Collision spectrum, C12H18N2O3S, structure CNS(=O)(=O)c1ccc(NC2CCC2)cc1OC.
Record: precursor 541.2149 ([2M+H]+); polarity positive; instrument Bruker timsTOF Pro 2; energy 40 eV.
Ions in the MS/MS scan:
strong (>30%): 192.1023 240.0690 [C11H14NO3S+]
medium (5-30%): 146.0969 [C10H12N+] 176.1075 [C11H14NO+] 186.0221 [C7H8NO3S+]
weak (<5%): 118.0647 [C8H8N+] 138.0543
CCS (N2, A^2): 284.2
